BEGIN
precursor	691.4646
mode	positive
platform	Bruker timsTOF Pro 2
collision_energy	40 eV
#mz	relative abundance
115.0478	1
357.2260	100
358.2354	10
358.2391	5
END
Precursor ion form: [2M+Na]+. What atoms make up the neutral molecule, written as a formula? C18H30N4O2. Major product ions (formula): 357.2260 C18H30N4NaO2+. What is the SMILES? CC1CCN(C(=O)C(C)NCC2CCOC2c2cnn(C)c2)CC1.
